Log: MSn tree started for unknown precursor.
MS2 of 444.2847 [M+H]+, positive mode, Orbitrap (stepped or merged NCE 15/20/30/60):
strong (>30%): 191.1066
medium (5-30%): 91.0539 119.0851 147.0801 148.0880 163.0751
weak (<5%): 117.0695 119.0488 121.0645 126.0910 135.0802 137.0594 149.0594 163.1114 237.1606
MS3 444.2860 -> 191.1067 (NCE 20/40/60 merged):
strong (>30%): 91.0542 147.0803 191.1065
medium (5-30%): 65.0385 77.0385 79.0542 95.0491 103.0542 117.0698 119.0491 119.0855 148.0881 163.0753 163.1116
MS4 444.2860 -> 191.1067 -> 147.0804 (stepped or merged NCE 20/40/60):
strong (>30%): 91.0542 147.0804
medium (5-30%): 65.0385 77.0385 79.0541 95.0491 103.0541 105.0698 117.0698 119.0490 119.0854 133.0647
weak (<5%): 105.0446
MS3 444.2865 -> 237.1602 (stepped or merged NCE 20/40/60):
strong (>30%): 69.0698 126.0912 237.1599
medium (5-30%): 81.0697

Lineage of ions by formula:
C25H38N3O4+ -(C13H23N3O2)-> C12H15O2+ -(C2H4O)-> C10H11O+
C25H38N3O4+ -(C12H17NO2)-> C13H21N2O2+
1. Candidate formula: C25H37N3O4
2. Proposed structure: O1c2cc(CNC(=O)N3CCC(CC(=O)NC4CCCC4)CC3)c(OCC)cc2CC1C
